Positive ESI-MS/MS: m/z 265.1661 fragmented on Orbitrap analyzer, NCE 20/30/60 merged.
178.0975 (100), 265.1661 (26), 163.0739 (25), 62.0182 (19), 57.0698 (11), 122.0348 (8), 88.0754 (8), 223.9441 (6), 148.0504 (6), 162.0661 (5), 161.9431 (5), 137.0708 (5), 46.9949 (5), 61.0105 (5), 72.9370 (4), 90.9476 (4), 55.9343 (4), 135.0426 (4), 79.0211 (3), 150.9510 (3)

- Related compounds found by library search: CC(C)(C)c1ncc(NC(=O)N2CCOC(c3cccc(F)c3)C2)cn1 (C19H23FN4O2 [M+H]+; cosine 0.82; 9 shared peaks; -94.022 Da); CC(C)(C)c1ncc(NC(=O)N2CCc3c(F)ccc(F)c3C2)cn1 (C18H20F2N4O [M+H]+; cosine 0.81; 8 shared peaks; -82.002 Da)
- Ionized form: [M+H]+
- Best-fit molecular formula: C13H20N4O2
- Major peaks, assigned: 178.0975 C9H12N3O+; 163.0739 C8H9N3O+; 122.0348 C5H4N3O+; 88.0754 C4H10NO+; 57.0698 C4H9+
- Output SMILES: C1CN(C(=O)Nc2cnc(C(C)(C)C)nc2)CCO1
